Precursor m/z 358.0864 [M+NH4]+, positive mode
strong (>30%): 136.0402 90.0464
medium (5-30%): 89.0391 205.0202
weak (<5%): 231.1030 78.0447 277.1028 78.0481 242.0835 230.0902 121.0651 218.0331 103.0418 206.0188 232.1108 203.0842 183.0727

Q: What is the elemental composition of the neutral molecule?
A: C17H12N2O4S
Q: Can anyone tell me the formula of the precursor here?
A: C17H16N3O4S+
Q: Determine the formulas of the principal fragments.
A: 136.0402 C7H6NO2+, 90.0464 C7H6+, 89.0391 C7H5+
Q: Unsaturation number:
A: 13
Q: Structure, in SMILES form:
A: O=[N+]([O-])c1cccc(CN2c3cccc4cccc(c34)S2(=O)=O)c1
Q: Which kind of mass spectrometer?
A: Bruker timsTOF Pro 2
Q: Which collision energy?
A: 40 eV
Q: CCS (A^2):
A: 181.8
